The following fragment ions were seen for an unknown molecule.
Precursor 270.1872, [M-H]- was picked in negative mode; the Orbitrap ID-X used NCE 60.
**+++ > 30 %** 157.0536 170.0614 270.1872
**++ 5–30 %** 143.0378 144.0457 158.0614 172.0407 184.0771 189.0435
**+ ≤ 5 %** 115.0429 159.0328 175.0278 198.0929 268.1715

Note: [M-H]- assumed; M = 270.1872 + 1.0073 = 271.1945 Da.
Note: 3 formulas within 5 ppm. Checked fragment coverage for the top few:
C15H26FNO2 -1.0 ppm, 0%
C18H25NO +3.2 ppm, 83%
C8H23F2N7O +4.7 ppm, 13%
Of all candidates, C18H25NO explains the product ions best (+3.2 ppm, RDBE 7).
My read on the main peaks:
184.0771 C12H10NO-, loss of C6H14
170.0614 C11H8NO-, loss of C7H16
158.0614 C10H8NO-, loss of C8H16
157.0536 C10H7NO-, loss of C8H17
143.0378 C9H5NO-, loss of C9H19
Structural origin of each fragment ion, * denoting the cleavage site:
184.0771 *CCCc1cc(=O)c2ccccc2[nH]1
170.0614 *CCc1cc(=O)c2ccccc2[nH]1
158.0614 *Cc1cc(=O)c2ccccc2[nH]1
157.0536 *Cc1cc(=O)c2ccccc2[nH]1
Top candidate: 2-Nonylquinolin-4(1h)-One, C18H25NO, SMILES CCCCCCCCCc1cc(=O)c2ccccc2[nH]1
Predicted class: Quinolines and derivatives
